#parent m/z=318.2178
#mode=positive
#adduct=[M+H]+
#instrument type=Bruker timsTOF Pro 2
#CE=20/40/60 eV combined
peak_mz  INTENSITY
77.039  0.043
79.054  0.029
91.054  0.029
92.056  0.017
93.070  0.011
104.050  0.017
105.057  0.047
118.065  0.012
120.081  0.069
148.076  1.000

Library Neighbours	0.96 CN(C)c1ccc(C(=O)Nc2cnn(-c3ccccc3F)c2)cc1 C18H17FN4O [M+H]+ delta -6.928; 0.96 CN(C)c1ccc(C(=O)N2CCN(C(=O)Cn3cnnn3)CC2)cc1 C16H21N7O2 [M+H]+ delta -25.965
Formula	C18H27N3O2
Fragments	148.076 C9H10NO+, 120.081 C8H10N+, 105.057 C7H7N+, 77.039 C6H5+
Diagnostic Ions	77.039 = phenyl
Smiles	CN(C)c1ccc(C(=O)NCCNC(=O)CC2CCCC2)cc1
Name	2-cyclopentyl-N-(2-{[4-(dimethylamino)phenyl]formamido}ethyl)acetamide
